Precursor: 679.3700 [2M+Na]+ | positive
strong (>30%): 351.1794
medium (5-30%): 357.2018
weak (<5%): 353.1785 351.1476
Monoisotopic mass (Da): 328.1899
So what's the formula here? C18H24N4O2
Give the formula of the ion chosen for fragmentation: C36H48N8NaO4+
Annotate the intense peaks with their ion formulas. 351.1794 C18H24N4NaO2+
Which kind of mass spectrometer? Bruker timsTOF Pro 2
CE: stepped 20/40/60 eV
CCS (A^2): 260.4
